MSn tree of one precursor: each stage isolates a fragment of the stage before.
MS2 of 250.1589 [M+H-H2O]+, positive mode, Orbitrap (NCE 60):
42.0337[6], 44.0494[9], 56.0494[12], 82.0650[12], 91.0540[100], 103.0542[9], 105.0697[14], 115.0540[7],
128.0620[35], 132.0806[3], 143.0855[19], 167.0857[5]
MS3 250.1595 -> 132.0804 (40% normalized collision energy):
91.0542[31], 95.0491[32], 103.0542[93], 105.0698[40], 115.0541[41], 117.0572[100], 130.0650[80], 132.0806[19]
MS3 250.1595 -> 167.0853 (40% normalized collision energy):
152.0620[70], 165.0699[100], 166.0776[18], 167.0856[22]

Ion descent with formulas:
C18H20N+ -(C9H10)-> C9H10N+
C18H20N+ -(C5H9N)-> C13H11+
formula: C18H21NO
name: Azacyclonol
smiles: OC(c1ccccc1)(c1ccccc1)C1CCNCC1
